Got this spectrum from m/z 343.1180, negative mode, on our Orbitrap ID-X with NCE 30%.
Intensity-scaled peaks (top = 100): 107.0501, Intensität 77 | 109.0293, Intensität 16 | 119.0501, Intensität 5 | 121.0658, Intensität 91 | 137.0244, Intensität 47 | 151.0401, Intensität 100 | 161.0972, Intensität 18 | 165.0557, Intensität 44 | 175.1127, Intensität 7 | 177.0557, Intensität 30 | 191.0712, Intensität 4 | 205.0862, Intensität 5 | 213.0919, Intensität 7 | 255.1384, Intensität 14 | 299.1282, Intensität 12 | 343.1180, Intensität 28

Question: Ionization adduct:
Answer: [M-H]-
Question: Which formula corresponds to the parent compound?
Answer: C19H20O6
Question: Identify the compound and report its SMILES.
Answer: c1cocc1C1CC2(C(=O)O1)C(C)CC1(O)OC(=O)C3=C1C2CCC3
